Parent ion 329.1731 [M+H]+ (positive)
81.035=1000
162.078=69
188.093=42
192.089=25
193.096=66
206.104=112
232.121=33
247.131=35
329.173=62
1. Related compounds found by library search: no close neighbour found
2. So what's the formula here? C16H20N6O2
3. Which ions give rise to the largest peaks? 247.131 C11H15N6O+; 232.121 C11H14N5O+; 206.104 C9H12N5O+; 188.093 C9H10N5+; 162.078 C7H8N5+; 81.035 C5H5O+
4. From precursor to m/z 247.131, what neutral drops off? C5H6O
5. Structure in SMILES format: OCCn1ncc2c(N3CCN(Cc4ccco4)CC3)ncnc21
6. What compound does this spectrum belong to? 2-(4-{4-[(furan-2-yl)methyl]piperazin-1-yl}-1H-pyrazolo[3,4-d]pyrimidin-1-yl)ethan-1-ol
7. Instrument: Bruker timsTOF Pro 2
8. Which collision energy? 40 eV
